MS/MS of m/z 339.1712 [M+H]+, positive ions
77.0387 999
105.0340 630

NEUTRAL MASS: 338.1630
CANDIDATE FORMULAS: C20H22N2O3 (+2.6 ppm), C10H23FN8O2S (-2.8 ppm), C16H26F3O2P (+4.9 ppm); 45 CHNOPSFCl formulas within 10 ppm
FORMULA: C20H22N2O3
FRAGMENTS: 105.0340 C7H5O+; 77.0387 C6H5+
RDBE: 11
SMILES: CCOc1cccc(NC(=O)C2CCN(C(=O)c3ccccc3)C2)c1
NAME: 1-benzoyl-N-(3-ethoxyphenyl)pyrrolidine-3-carboxamide
INSTRUMENT: Bruker timsTOF Pro 2
COLLISION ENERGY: 60 eV
CCS: 187.7
